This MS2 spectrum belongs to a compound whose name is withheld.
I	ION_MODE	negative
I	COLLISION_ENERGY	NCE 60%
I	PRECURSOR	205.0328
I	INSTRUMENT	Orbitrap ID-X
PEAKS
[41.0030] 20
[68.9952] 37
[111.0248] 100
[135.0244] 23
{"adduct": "[M-H]-", "formula": "C11H10O2S", "smiles": "Cc1ccc2scc(CC(=O)O)c2c1"}
